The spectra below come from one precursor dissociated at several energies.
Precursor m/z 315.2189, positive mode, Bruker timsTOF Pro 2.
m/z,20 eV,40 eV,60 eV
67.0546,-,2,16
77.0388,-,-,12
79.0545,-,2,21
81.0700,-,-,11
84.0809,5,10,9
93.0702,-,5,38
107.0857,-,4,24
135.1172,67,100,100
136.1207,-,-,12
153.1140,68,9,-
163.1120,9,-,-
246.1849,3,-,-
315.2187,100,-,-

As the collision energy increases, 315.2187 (C18H27N4O+) gives way to 135.1172 (C10H15+) as the dominant ion.
adduct: [M+H]+
fragments: 153.1140 C7H13N4+, 135.1172 C10H15+, 107.0857 C8H11+, 93.0702 C7H9+, 84.0809 C5H10N+, 81.0700 C6H9+, 79.0545 C6H7+, 67.0546 C5H7+
formula: C18H26N4O
smiles: O=C(C1C2CC3CC(C2)CC1C3)N1CCC(n2cncn2)CC1
name: 1-(adamantane-2-carbonyl)-4-(1H-1,2,4-triazol-1-yl)piperidine
